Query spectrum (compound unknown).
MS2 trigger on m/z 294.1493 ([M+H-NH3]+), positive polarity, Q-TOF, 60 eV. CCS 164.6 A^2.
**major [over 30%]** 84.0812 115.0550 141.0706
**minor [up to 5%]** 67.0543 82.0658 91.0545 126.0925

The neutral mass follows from [M+H-NH3]+ as 294.1493 + 16.0193 = 310.1686 Da.
Mass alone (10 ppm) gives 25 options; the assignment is C19H22N2O2, error +1.4 ppm, RDBE 10.
Here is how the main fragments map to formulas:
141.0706 C11H9+, loss of C8H11NO2
126.0925 C7H12NO+, loss of C12H8O
84.0812 C5H10N+, loss of C14H10O2; tetrahydropyridinium (piperidine type)
Final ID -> NC(=O)CC1CCCCN1C(=O)Cc1cccc2ccccc12 | C19H22N2O2
